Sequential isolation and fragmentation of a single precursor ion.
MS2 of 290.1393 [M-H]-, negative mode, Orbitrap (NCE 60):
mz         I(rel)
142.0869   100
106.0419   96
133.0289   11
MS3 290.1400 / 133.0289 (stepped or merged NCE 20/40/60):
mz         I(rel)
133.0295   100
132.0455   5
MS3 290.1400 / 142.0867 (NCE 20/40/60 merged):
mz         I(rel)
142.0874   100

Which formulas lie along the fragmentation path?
C16H20NO4-, minus C8H15NO2 gives C8H5O2-
C16H20NO4-, minus C9H8O2 gives C7H12NO2-
1. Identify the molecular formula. C16H21NO4
2. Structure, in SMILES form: COc1ccccc1CC(=O)N1CCC(CC(=O)O)CC1
